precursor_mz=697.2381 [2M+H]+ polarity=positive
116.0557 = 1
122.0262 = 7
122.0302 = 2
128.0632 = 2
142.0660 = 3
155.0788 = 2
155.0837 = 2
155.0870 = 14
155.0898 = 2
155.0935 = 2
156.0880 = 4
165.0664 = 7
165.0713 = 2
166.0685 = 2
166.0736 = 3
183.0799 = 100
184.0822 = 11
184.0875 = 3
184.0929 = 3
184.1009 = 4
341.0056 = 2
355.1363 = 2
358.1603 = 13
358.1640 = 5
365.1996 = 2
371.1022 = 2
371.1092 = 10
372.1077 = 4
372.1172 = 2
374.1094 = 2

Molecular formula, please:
C17H20N2O4S
Key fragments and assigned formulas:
155.0870 C12H11+; 122.0262 C3H8NO2S+
Determine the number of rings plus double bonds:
9
SMILES:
CN(CC(=O)NCc1ccccc1Oc1ccccc1)S(C)(=O)=O
What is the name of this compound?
2-(N-methylmethanesulfonamido)-N-[(2-phenoxyphenyl)methyl]acetamide
Instrument:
Bruker timsTOF Pro 2
Collision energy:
60 eV
